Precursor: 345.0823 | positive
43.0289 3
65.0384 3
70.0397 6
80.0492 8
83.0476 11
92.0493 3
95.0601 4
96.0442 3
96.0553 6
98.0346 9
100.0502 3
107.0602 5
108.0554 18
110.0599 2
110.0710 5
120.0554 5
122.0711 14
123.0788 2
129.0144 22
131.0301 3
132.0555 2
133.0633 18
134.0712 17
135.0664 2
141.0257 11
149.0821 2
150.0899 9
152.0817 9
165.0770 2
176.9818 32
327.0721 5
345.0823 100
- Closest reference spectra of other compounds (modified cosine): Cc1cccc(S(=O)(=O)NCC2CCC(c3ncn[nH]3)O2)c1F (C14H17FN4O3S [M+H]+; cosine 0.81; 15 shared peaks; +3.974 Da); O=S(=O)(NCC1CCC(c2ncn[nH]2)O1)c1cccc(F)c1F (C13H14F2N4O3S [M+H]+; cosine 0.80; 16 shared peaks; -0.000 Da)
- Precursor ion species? [M+H]+
- Molecule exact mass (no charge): 344.0755
- Formula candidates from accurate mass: C13H14F2N4O3S (-1.3 ppm), C16H16N4OS2 (-4.4 ppm), C11H14ClFN8S (+4.5 ppm); 51 CHNOPSFCl formulas within 5 ppm
- What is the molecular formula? C13H14F2N4O3S
- What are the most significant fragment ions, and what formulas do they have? 176.9818 C6H3F2O2S+; 134.0712 C7H8N3+; 133.0633 C7H7N3+; 122.0711 C6H8N3+; 108.0554 C5H6N3+
- Resolved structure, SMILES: O=S(=O)(NCC1CCC(c2ncn[nH]2)O1)c1ccc(F)cc1F
- Instrument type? Orbitrap ID-X, MSn scans merged into one pseudo-MS2
- Which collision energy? merged NCE 15/20/40/60
